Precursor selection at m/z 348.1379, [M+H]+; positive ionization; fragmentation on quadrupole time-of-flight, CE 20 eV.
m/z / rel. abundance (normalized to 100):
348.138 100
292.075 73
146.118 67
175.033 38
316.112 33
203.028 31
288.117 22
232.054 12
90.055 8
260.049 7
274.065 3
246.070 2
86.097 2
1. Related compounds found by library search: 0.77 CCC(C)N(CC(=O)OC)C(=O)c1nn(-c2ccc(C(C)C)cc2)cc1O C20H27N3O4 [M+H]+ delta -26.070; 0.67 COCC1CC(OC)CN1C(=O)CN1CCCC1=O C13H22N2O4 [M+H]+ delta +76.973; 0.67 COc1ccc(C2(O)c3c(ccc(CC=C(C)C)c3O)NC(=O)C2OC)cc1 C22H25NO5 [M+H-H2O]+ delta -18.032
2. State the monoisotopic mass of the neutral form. 347.1304
3. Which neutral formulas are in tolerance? C17H21N3O3S (+0.8 ppm), C12H21F4N3O2S (+4.5 ppm), C17H21F4NS (-7.1 ppm); 69 CHNOPSFCl formulas within 10 ppm
4. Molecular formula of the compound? C17H21N3O3S
5. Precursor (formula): C17H22N3O3S+
6. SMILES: CCC(C)N(CC(=O)OC)C(=O)Cc1csc(-c2cccnc2)n1
